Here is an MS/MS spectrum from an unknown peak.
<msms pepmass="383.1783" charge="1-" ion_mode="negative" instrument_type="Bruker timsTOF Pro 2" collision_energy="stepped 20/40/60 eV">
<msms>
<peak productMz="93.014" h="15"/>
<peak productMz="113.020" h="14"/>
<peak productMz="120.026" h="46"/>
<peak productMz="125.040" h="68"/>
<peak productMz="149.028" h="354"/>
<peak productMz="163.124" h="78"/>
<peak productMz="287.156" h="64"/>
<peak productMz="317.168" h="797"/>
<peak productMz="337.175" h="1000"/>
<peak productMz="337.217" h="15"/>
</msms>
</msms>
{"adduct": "[M+HCOO]-", "neutral_losses": "CH2O2 (formic acid from the adduct) to 337.175", "formula": "C18H24F2N2O2", "rdbe": "7", "groups": "amide, secondary amine, benzene ring, piperidine, aryl fluoride", "smiles": "O=C(NCc1ccc(F)cc1F)C1CCOC1CC1CCNCC1"}
